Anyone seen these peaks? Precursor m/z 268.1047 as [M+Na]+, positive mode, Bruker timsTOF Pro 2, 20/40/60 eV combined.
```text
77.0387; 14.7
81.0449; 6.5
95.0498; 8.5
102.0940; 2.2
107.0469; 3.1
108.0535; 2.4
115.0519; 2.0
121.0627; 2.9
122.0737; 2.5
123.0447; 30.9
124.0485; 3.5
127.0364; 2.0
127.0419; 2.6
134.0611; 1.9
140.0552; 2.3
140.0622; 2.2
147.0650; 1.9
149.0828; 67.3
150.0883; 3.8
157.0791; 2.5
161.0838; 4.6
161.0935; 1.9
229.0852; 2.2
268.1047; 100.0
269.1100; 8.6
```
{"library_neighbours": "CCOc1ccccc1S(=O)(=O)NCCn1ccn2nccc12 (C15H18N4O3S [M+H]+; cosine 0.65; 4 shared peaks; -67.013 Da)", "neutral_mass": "245.1164", "formula": "C13H15N3O2", "rdbe": "8", "smiles": "COc1ccc(CNC(=O)Cn2cccn2)cc1"}
